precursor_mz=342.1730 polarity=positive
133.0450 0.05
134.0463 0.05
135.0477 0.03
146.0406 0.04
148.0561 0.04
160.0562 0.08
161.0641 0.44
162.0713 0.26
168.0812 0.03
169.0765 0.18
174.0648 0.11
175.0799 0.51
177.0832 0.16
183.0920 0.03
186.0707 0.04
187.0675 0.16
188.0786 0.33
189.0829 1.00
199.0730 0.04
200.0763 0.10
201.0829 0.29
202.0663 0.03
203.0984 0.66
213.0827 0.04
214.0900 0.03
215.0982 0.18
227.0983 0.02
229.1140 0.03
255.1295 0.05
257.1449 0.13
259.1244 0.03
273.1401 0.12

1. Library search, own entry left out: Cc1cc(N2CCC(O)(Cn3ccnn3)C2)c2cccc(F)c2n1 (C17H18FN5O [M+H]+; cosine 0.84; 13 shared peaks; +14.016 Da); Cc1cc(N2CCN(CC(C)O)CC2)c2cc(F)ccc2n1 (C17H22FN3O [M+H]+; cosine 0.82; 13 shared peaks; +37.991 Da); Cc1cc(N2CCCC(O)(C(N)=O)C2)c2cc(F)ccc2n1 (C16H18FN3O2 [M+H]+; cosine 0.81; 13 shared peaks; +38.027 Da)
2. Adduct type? [M+H]+
3. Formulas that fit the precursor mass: C15H29F2NOS2 (-0.4 ppm), C18H20FN5O (+1.6 ppm), C11H28N5O3PS (+2.0 ppm), C17H25ClFN3O (-3.8 ppm), C16H30Cl2FNO (-9.2 ppm); 37 CHNOPSFCl formulas within 10 ppm
4. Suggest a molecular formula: C18H20FN5O
5. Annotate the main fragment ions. 203.0984 C12H12FN2+, 201.0829 C12H10FN2+, 189.0829 C11H10FN2+, 162.0713 C10H9FN+, 161.0641 C10H8FN+
6. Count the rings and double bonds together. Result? 11
7. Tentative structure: Cc1cc(N2CCCC(O)(Cn3ccnn3)C2)c2cc(F)ccc2n1
8. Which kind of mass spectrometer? Bruker timsTOF Pro 2
9. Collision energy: 60 eV
10. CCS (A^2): 173.1
